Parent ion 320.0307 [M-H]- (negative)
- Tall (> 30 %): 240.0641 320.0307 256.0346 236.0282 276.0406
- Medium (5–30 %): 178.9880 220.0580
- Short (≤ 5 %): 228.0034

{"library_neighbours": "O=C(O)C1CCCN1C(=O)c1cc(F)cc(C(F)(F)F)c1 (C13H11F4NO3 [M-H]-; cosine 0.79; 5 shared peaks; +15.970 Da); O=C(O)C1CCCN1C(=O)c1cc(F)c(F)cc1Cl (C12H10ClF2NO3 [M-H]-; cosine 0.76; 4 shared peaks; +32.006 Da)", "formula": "C13H11ClF3NO3", "fragments": "256.0346 C12H9ClF2NO-, 240.0641 C12H9F3NO-, 236.0282 C12H8ClFNO-", "smiles": "O=C(O)C1CCCN1C(=O)c1cc(Cl)cc(C(F)(F)F)c1", "instrument": "Bruker timsTOF Pro 2", "collision_energy": "20 eV", "ccs": "176.6"}
